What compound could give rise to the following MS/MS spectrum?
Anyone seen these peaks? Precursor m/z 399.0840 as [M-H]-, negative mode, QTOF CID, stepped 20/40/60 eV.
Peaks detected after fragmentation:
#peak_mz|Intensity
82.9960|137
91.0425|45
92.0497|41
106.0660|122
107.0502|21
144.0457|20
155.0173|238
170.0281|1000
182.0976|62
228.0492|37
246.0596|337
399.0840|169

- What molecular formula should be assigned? C20H20N2O3S2
- What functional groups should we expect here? amide; aniline nitrogen; sulfonamide; benzene ring; thiophene
- Structural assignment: O=S(=O)(c1ccc(C)cc1)N(CC(=O)NCc1cccs1)c1ccccc1
- Name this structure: 2-(N-phenyl-4-methylbenzenesulfonamido)-N-[(thiophen-2-yl)methyl]acetamide
